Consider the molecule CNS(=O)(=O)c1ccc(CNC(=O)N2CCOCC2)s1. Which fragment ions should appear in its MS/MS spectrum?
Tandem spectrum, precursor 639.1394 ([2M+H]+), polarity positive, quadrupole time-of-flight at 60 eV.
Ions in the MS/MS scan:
88.0760 15 C4H10NO+
114.0552 100 C5H8NO2+
126.0377 11
131.0808 2 C5H11N2O2+
143.0809 13 C6H11N2O2+
189.9995 4 C6H8NO2S2+
